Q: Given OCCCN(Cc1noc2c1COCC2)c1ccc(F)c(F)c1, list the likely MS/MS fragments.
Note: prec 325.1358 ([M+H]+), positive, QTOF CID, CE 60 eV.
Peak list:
95.030 27
109.045 105
113.020 52 C6H3F2+
114.028 112 C6H4F2+
115.036 63 C6H5F2+
127.036 65 C7H5F2+
128.033 71
129.042 51
135.048 21
136.056 44 C8H7FN+
140.031 140 C7H4F2N+
141.038 213 C7H5F2N+
142.047 409 C7H6F2N+
154.047 67 C8H6F2N+
156.062 999 C8H8F2N+
193.058 25 C10H7F2N2+
CCS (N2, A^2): 172.8
